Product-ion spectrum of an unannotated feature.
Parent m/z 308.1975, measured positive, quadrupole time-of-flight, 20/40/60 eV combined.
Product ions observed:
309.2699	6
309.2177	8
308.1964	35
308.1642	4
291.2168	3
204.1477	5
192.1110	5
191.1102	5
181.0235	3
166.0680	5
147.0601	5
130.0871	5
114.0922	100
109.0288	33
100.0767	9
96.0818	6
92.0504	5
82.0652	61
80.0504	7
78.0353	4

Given [M+H]+, one obtains M = 308.1975 - 1.0073 = 307.1902 Da.
Note: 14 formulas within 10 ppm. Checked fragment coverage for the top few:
C9H25N9OS -0.2 ppm, 74%
C16H25N3O3 +2.1 ppm, 88%
C11H26ClN7O +4.8 ppm, 80%
Of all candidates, C16H25N3O3 explains the product ions best (+2.1 ppm, RDBE 6).
Sub-formulas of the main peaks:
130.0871 C6H12NO2+, loss of C10H14N2O
114.0922 C6H12NO+, loss of C10H14N2O2
109.0288 C6H5O2+, loss of C10H21N3O
100.0767 C5H10NO+, loss of C11H16N2O2; methylene-morpholinium
96.0818 C6H10N+, loss of C10H16N2O3
92.0504 C6H6N+, loss of C10H20N2O3
82.0652 C5H8N+, loss of C11H18N2O3
80.0504 C5H6N+, loss of C11H20N2O3
78.0353 C5H4N+, loss of C11H22N2O3
Candidate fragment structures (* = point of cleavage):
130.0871 *CC1CN(C(*)=O)CCO1
109.0288 *C(=O)c1ccoc1C
100.0767 *CC1CN(*)CCO1
82.0652 *CCN(C)CC*
In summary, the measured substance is Cc1occc1C(=O)N1CCOC(CN2CCN(C)CC2)C1, of composition C16H25N3O3.
Stereochemical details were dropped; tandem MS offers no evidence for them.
